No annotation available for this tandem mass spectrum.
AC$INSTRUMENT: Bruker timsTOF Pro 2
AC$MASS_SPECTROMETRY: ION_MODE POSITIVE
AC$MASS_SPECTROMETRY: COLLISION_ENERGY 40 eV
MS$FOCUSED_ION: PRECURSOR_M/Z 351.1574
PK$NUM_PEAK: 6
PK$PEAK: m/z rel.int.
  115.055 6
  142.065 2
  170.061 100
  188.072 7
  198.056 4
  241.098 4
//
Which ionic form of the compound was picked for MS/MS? [M+H]+. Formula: C18H18N6O2. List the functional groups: amide; benzene ring; pyridine. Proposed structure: CC(NC(=O)c1cc(Oc2ccccc2)ccn1)c1nnnn1C1CC1.
